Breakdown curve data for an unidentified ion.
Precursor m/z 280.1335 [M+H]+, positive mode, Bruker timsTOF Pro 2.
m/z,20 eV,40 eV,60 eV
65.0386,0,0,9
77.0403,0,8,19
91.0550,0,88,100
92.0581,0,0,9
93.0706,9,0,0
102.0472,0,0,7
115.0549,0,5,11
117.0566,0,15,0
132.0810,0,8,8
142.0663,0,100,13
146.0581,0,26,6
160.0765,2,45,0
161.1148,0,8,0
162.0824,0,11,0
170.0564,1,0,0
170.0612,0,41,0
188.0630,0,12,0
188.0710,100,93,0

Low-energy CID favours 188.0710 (C11H10NO2+), whereas high-energy CID favours 91.0550 (C7H7+).
1. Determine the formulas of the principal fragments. 188.0710 C11H10NO2+; 170.0612 C11H8NO+; 160.0765 C10H10NO+; 142.0663 C10H8N+; 117.0566 C8H7N+; 115.0549 C9H7+; 91.0550 C7H7+; 77.0403 C6H5+
2. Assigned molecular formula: C18H17NO2
3. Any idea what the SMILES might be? Cc1cccc(N2C(=O)C3C(C2=O)C2C=CC3C23CC3)c1
